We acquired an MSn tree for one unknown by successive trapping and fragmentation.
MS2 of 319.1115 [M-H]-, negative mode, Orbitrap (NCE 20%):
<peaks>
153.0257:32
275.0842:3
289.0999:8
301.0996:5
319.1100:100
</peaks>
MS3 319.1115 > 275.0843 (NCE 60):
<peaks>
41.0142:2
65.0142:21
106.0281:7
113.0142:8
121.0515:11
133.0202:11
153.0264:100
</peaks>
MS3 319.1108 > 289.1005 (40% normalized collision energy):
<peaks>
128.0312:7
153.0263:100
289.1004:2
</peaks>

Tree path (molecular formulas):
C14H13F2N6O- -(C2H4O)-> C12H9F2N6-
C14H13F2N6O- -(CH2O)-> C13H11F2N6-
{"formula": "C14H14F2N6O", "smiles": "Cn1ncc2c(NCCO)nc(Nc3ccc(F)c(F)c3)nc21"}
